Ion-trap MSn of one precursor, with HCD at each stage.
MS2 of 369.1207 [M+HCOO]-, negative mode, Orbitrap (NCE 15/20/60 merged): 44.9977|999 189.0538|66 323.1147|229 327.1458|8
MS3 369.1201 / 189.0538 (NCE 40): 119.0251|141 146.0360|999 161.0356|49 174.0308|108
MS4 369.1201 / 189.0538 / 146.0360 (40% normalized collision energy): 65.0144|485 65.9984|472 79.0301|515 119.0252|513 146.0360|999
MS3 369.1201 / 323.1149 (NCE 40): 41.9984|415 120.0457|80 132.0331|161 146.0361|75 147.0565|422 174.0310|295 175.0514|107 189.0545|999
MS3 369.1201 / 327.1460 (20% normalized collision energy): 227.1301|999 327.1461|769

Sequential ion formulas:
C18H17N4O5-, minus C9H10NO3 gives C9H7N3O2-, minus C2H3O gives C7H4N3O-
C18H17N4O5-, minus CH2O2 gives C17H15N4O3-
Question: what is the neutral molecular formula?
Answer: C17H16N4O3
Question: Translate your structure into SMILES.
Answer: Cn1cc(C(=O)NCc2ccc(C(N)=O)cc2)c(-c2ccoc2)n1
Question: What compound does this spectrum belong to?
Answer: N-[(4-carbamoylphenyl)methyl]-3-(furan-3-yl)-1-methyl-1H-pyrazole-4-carboxamide
